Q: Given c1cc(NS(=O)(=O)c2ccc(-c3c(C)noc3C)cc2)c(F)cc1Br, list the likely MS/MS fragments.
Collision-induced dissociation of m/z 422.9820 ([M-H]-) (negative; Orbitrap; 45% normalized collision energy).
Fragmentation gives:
{"mz_array": [78.918,119.050,129.058,130.065,171.068,172.076,174.055,186.943,187.951,236.075,264.069,289.998,343.996,353.960,381.955,422.981], "intensity_array": [100,5,5,9,40,42,17,21,39,7,19,5,22,13,33,12], "label": ["Br-","","C9H7N-","C9H8N-","C11H9NO-","C11H10NO-","","","C6H4BrFN-","","","","","","","C17H13BrFN2O3S-"]}
